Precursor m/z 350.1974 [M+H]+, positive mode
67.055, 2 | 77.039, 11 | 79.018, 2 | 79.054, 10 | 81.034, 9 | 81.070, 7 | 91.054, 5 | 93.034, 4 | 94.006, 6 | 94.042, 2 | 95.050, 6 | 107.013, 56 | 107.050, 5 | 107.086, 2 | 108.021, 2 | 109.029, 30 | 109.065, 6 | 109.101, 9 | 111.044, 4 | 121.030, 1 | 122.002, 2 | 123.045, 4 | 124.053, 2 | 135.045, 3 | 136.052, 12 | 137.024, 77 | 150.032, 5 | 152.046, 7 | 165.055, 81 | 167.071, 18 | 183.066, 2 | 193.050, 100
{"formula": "C19H27NO5", "fragments": "193.050 C10H9O4+; 165.055 C9H9O3+; 137.024 C7H5O3+", "diagnostic_ions": "77.039 = phenyl", "groups": "amide, methoxy, benzene ring", "smiles": "COc1cc(C(=O)NCC2(OC)CCC(C)CC2)cc2c1OCCO2", "instrument": "Bruker timsTOF Pro 2", "collision_energy": "60 eV"}
